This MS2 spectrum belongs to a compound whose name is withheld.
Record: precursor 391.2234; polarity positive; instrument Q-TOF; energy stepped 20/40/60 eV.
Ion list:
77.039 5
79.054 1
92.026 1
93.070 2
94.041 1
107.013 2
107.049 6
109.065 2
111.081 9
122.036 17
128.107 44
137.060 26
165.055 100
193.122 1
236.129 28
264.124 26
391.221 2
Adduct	[M+H]+
Formula	C21H30N2O5
Smiles	COc1cc(OC)cc(C(=O)NC(C(=O)NC2CC3OCCCC23)C(C)C)c1
